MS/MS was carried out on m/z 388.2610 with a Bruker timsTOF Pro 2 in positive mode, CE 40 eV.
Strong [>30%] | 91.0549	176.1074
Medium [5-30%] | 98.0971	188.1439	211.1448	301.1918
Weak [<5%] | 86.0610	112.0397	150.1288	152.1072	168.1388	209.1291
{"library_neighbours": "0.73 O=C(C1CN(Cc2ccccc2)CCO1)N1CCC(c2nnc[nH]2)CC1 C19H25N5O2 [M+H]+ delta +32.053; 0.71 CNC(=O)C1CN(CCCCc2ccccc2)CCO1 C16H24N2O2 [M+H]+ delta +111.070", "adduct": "[M+H]+", "candidate_formulas": "C20H38NO4P (-0.3 ppm), C20H30FN7 (-2.4 ppm), C22H33N3O3 (+4.0 ppm), C20H35F2N3S (+4.5 ppm); 30 CHNOPSFCl formulas within 10 ppm", "formula": "C22H33N3O3", "fragments": "301.1918 C18H25N2O2+, 211.1448 C11H19N2O2+, 176.1074 C11H14NO+, 168.1388 C10H18NO+, 98.0971 C6H12N+, 91.0549 C7H7+, 86.0610 C4H8NO+", "neutral_losses": "C4H9NO (morpholine) to 301.1918", "diagnostic_ions": "91.0549 = benzyl/tropylium", "smiles": "C1(C(=O)NC2(C(=O)NCCC)CCCCC2)CN(Cc2ccccc2)CCO1", "name": "4-benzyl-N-[1-(propylcarbamoyl)cyclohexyl]morpholine-2-carboxamide"}
